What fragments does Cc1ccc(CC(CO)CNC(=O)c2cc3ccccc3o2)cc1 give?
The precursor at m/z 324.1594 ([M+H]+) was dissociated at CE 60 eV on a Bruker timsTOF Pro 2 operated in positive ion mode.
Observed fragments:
intense: 145.0290 [C9H5O2+], 105.0709 [C8H9+], 89.0397 [C7H5+]
moderate: 130.0785 [C10H10+], 129.0706 [C10H9+], 128.0625 [C10H8+], 115.0552 [C9H7+], 103.0550 [C8H7+]
